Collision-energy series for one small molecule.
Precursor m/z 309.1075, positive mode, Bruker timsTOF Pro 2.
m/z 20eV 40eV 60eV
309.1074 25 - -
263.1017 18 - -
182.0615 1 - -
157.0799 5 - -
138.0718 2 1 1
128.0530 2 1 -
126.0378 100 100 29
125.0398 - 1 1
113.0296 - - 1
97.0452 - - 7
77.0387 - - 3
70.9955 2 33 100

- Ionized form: [M+H]+
- What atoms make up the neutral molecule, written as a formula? C15H17FN2O2S
- Output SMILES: CCc1nc(CN(C)C(C(=O)O)c2ccccc2F)cs1
